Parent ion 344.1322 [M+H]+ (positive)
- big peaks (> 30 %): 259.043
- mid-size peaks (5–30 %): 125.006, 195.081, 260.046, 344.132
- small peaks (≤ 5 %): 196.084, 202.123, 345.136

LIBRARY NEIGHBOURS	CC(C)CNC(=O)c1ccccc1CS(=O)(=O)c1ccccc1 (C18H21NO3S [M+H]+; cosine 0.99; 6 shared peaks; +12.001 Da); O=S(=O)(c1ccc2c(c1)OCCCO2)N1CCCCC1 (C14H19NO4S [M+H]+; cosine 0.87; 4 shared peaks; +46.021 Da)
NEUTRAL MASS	343.1242
FORMULA	C19H21NO3S
GROUPS	amide, sulfone, benzene ring
SMILES	O=C(NC1CCCC1)c1ccccc1CS(=O)(=O)c1ccccc1
NAME	2-[(benzenesulfonyl)methyl]-N-cyclopentylbenzamide
INSTRUMENT	Bruker timsTOF Pro 2
COLLISION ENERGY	20 eV
CCS	179.4
